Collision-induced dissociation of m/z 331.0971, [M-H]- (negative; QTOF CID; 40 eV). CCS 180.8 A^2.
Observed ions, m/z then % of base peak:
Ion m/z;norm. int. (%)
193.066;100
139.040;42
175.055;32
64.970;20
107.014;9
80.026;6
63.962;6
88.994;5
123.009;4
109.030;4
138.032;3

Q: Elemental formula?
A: C13H20N2O6S
Q: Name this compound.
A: methyl 5-methyl-4-{[2-(morpholin-4-yl)ethyl]sulfamoyl}furan-2-carboxylate
Q: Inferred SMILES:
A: COC(=O)c1cc(S(=O)(=O)NCCN2CCOCC2)c(C)o1
